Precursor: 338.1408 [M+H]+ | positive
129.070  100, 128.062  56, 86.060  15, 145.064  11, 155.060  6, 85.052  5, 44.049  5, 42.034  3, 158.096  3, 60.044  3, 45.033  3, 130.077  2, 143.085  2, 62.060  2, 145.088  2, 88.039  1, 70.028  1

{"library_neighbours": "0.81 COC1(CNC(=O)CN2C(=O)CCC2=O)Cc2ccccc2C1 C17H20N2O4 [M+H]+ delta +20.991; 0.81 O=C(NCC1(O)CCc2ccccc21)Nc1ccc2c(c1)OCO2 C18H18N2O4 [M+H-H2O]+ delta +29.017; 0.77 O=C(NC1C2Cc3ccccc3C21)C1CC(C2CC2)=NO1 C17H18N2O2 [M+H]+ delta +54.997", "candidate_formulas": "C11H24N5O3PS (-0.7 ppm), C8H22F2N5O5P (+2.6 ppm), C13H16F5N5 (+2.8 ppm), C15H22F3NO2S (+3.5 ppm), C17H23NO4S (-3.7 ppm); 25 CHNOPSFCl formulas within 5 ppm", "formula": "C17H23NO4S", "smiles": "CC(C)S(=O)(=O)CC(=O)N1CCOC2(CCc3ccccc32)C1", "instrument": "Orbitrap ID-X", "collision_energy": "NCE 60%"}
